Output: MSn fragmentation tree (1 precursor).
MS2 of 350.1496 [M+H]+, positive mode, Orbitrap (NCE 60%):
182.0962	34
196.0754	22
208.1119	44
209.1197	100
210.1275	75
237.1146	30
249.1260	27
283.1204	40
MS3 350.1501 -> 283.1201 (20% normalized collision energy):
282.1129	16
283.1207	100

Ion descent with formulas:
C20H20N3O3+ -(C3H3N2)-> C17H17NO3+
FORMULA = C20H19N3O3
NAME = rac-(2R,3R)-2-(5-{3-[(1H-pyrazol-1-yl)methyl]phenyl}pyridin-3-yl)oxolane-3-carboxylic acid
SMILES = O=C(O)C1CCOC1c1cncc(-c2cccc(Cn3cccn3)c2)c1
